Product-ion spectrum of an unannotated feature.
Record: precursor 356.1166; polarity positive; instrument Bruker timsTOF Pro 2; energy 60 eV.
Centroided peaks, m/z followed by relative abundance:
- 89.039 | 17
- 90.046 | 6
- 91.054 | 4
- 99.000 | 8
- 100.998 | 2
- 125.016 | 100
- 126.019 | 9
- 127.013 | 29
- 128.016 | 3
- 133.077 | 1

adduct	[M+H]+
neutral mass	355.1088
formula	C19H18ClN3O2
groups	amide, benzene ring, aryl chloride
smiles	Cc1ccc(-c2noc(CCC(=O)NCc3cccc(Cl)c3)n2)cc1
